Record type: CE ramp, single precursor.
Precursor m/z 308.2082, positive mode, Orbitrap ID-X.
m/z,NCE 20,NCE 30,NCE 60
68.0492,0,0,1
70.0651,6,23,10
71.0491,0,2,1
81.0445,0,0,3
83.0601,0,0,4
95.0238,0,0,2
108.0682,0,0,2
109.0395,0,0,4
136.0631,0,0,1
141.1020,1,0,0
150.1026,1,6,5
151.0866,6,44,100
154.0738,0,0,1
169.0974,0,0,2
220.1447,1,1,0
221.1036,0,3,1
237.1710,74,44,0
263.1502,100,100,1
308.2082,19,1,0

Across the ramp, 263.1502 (C13H19N4O2+) is the base peak at the low end and 151.0866 (C8H11N2O+) at the high end.
- What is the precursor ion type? [M+H]+
- What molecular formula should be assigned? C15H25N5O2
- Any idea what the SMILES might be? CCNC(=O)N1CCC(NC(=O)c2cc(C(C)C)nn2C)C1
